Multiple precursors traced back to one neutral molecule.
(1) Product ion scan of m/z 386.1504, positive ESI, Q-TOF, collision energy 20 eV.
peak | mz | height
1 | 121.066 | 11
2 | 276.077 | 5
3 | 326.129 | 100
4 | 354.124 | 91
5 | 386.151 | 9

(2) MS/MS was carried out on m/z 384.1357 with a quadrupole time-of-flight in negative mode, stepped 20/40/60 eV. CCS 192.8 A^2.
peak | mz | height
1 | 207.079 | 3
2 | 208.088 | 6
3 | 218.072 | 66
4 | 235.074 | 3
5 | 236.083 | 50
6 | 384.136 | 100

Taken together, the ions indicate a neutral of 385.1431 from 386.1504 as [M+H]+, 385.1430 from 384.1357 as [M-H]-.
1. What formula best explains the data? C23H19N3O3
2. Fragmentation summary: from the [M+H]+ precursor, 354.124 C22H16N3O2+, 326.129 C21H16N3O+, 276.077 C16H10N3O2+, 121.066 C8H9O+
3. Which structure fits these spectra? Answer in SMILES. COC(C(=O)Nc1ccccc1-c1nc2ccccc2[nH]c1=O)c1ccccc1
